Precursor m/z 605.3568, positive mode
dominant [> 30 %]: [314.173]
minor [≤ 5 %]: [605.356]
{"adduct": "[2M+Na]+", "formula": "C17H25NO3", "instrument": "Bruker timsTOF Pro 2", "collision_energy": "20 eV", "ccs": "258.6"}
